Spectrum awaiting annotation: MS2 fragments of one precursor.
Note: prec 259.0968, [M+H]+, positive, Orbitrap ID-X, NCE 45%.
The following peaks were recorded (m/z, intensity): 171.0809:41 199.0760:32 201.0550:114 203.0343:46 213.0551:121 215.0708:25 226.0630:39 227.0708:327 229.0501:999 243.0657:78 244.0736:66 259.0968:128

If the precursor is [M+H]+, then M = 259.0968 - 1.0073 = 258.0895 Da.
Accurate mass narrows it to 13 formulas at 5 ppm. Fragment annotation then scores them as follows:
C7H16ClFN4O3 +0.1 ppm, 100%
C6H16FN4O4P +0.8 ppm, 100%
C15H14O4 +1.2 ppm, 100%
C13H16F2OS +2.1 ppm, 96%
C10H15ClN4O2 +4.5 ppm, 9%
Equal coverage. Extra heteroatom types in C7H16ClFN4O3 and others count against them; C15H14O4 stands (+1.2 ppm, RDBE 9).
Proposed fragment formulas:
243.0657 C14H11O4+, loss of CH4
229.0501 C13H9O4+, loss of C2H6
227.0708 C14H11O3+, loss of methanol (CH4O)
213.0551 C13H9O3+, loss of C2H6O
201.0550 C12H9O3+, loss of C3H6O
Rough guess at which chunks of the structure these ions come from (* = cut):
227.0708 *c1c2c(cc3oc(=O)ccc13)OC(C)(C)C=C2
201.0550 *C=Cc1c(*)cc2oc(=O)ccc2c1OC
Which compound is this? Xanthoxyletin, C15H14O4, SMILES COc1c2c(cc3oc(=O)ccc13)OC(C)(C)C=C2.
What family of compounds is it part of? Pyranocoumarins
From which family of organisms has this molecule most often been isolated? Rutaceae
